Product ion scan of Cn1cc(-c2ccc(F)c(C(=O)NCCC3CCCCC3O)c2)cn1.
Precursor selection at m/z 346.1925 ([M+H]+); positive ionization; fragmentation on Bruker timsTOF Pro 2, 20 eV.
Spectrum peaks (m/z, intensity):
s over 30%: [203.062	328.182]
m 5 to 30%: [220.088	232.088]
w up to 5%: [109.101	346.193]
Collision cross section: 188.4
